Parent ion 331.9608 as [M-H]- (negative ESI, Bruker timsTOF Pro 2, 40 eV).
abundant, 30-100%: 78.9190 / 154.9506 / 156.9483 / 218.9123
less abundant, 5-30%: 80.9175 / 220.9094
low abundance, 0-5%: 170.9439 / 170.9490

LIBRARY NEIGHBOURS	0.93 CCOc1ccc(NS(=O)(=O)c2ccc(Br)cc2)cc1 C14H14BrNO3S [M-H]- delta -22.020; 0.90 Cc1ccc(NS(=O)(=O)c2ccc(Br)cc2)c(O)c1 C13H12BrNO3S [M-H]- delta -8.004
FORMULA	C11H12BrNO4S
SMILES	O=C(O)C1CCCN1S(=O)(=O)c1ccc(Br)cc1
NAME	1-(4-bromobenzenesulfonyl)pyrrolidine-2-carboxylic acid
